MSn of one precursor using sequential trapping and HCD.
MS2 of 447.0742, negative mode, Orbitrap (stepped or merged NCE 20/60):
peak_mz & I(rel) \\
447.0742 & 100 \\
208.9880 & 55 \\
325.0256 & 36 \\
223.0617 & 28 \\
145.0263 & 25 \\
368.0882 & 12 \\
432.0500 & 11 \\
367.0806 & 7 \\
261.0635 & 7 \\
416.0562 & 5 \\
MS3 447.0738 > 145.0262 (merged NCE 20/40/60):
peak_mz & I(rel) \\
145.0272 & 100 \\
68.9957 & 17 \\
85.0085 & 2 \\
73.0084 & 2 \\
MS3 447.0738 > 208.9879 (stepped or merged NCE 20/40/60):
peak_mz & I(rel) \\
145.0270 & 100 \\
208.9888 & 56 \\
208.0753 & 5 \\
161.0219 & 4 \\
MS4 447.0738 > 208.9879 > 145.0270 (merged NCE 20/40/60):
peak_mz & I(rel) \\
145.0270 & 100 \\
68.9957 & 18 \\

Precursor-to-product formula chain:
C20H14F3N4O3S- -(C13H10N4O3S)-> C7H4F3-
Question: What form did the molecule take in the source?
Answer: [M-H]-
Question: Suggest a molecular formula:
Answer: C20H15F3N4O3S
Question: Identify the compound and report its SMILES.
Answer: c1cc(-c2cn3nc(OC)ccc3n2)ccc1NS(=O)(=O)c1cccc(C(F)(F)F)c1
